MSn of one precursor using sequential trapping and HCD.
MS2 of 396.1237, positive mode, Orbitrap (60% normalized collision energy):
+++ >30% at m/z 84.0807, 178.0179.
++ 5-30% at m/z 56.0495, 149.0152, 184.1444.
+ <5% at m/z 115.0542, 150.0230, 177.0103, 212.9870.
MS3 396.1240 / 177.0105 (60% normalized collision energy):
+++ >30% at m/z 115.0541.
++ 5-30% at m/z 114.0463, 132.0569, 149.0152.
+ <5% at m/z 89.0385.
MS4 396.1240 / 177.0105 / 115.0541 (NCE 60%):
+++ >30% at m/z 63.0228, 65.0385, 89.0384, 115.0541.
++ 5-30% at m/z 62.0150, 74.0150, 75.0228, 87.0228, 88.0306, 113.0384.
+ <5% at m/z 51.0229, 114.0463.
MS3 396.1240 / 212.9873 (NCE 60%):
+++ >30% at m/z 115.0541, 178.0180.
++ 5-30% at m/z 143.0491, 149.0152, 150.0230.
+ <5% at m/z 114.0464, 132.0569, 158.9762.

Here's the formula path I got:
C19H24Cl2N3O2+, minus C9H18ClN3O gives C10H6ClO+
C19H24Cl2N3O2+, minus C9H17N3O gives C10H7Cl2O+
Q: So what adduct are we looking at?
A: [M+H]+
Q: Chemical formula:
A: C19H23Cl2N3O2
Q: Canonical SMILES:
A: O=C(C1CC1c1ccc(Cl)cc1Cl)N1CCCC(N2CCNCC2=O)C1
